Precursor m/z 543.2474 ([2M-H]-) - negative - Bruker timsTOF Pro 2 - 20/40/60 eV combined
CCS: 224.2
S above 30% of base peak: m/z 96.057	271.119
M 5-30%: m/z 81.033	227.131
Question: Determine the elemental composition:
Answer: C14H16N4O2
Question: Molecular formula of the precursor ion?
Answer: C28H31N8O4-
Question: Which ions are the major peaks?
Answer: 271.119 C14H15N4O2-, 227.131 C13H15N4-, 96.057 C4H6N3-
Question: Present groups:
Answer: carboxylic acid; tertiary amine; benzene ring
Question: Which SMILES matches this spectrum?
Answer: Cn1cnnc1CN1Cc2ccccc2C(C(=O)O)C1
